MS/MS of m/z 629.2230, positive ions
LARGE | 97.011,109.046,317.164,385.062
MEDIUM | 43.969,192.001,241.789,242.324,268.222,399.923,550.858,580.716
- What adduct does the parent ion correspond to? [2M+H]+
- Neutral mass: 314.1089
- Molecular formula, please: C17H18N2O2S
- Note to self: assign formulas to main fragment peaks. 97.011 C5H5S+
- Identify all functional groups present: amide; benzene ring; thiophene
- In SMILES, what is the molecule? CN(Cc1ccsc1)C(=O)c1cccc(NC(=O)C2CC2)c1
- Which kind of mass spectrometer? Bruker timsTOF Pro 2
- Which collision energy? 20/40/60 eV combined
- CCS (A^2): 229.2
